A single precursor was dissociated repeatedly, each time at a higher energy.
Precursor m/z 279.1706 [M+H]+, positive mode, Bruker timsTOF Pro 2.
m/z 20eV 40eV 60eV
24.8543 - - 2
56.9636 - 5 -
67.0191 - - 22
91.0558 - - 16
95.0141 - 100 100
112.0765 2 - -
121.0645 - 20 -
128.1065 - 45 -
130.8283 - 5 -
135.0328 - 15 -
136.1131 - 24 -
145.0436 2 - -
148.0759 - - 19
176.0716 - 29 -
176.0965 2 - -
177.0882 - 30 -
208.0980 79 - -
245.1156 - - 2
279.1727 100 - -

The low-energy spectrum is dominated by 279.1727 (C15H23N2O3+), the high-energy spectrum by 95.0141 (C5H3O2+).
Formula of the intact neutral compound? C15H22N2O3. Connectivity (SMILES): COC1CC(CN2CCCC2)N(C(=O)c2ccco2)C1.
